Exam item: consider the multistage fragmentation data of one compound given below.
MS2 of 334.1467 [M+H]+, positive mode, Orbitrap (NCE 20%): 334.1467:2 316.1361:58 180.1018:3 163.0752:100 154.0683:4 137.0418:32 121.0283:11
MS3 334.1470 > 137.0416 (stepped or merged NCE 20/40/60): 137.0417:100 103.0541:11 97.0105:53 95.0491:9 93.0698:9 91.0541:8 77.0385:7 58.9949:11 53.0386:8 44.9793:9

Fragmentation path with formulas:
C18H24NO3S+ -(C10H15NO3)-> C8H9S+
Proposed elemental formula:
C18H23NO3S
Assigned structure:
CC(C)Oc1ccc(C(=O)NCC(C)(O)Cc2ccsc2)cc1
